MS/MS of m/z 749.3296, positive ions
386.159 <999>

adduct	[2M+Na]+
formula	C20H21N5O2
fragments	386.159 C20H21N5NaO2+
instrument	Bruker timsTOF Pro 2
collision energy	20/40/60 eV combined
ccs	266.5
